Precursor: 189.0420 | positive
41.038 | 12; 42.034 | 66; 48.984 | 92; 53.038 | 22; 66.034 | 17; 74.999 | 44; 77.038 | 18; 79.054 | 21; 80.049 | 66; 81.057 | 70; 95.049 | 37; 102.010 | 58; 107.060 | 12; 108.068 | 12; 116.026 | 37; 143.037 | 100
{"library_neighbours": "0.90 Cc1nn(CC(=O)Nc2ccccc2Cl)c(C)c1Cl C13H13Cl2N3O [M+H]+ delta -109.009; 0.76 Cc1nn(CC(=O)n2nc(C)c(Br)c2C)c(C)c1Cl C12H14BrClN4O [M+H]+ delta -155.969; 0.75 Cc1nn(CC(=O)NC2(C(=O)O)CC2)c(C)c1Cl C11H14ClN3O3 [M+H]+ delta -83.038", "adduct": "[M+H]+", "formula": "C7H9ClN2O2", "smiles": "Cc1nn(CC(=O)O)c(C)c1Cl", "instrument": "Orbitrap ID-X", "collision_energy": "60% (normalized)"}
